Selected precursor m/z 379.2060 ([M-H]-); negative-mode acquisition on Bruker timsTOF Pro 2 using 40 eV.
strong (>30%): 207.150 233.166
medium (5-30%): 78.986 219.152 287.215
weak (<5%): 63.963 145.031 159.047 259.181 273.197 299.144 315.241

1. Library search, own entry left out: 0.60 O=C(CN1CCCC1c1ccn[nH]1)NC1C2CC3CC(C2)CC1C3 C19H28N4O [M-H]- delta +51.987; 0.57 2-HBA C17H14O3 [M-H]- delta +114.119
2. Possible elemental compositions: C20H32N2O3S (-0.2 ppm), C20H29F5O (-1.5 ppm), C13H32N8OS2 (-2.0 ppm), C18H31F3N2OS (+6.2 ppm); 51 CHNOPSFCl formulas within 10 ppm
3. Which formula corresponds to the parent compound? C20H32N2O3S
4. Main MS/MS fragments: 299.144 C14H23N2O3S-; 233.166 C14H21N2O-; 207.150 C12H19N2O-; 159.047 C7H11O2S-; 78.986 CH3O2S-
5. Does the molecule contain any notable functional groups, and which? amide; sulfone; tertiary amine
6. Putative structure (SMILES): O=C(CN1CCS(=O)(=O)CC1C1CCC1)NC1C2CC3CC(C2)CC1C3
